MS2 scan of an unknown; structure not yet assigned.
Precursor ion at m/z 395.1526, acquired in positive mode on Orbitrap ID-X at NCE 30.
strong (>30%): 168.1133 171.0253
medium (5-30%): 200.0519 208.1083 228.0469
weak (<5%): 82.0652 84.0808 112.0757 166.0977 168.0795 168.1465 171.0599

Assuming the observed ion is [M+H]+, M is 395.1526 - 1.0073 = 394.1453 Da.
Taking C18H20F2N4O4 from the 71 candidates at 5 ppm (+0.2 ppm error, RDBE 10).
The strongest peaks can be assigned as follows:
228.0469 C10H8F2NO3+, loss of C8H13N3O
208.1083 C10H14N3O2+, loss of C8H7F2NO2
200.0519 C9H8F2NO2+, loss of C9H13N3O2
171.0253 C8H5F2O2+, loss of C10H16N4O2
168.1133 C8H14N3O+, loss of C10H7F2NO3
Annotation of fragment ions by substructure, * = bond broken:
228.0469 *C(=O)CNC(=O)c1ccccc1OC(F)F
208.1083 *CC(=O)N1CCC(c2nc(C)no2)CC1
200.0519 *CNC(=O)c1ccccc1OC(F)F
171.0253 *C(=O)c1ccccc1OC(F)F
So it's Cc1noc(C2CCN(C(=O)CNC(=O)c3ccccc3OC(F)F)CC2)n1, which fits C18H20F2N4O4.
